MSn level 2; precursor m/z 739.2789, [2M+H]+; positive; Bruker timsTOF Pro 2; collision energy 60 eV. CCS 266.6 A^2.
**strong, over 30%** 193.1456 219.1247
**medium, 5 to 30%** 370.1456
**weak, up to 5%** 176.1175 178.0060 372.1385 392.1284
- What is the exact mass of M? 369.1356
- What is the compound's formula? C19H20ClN5O
- Predicted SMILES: O=C(c1[nH]c2ccccc2c1Cl)N1CCC(c2nncn2C2CC2)CC1
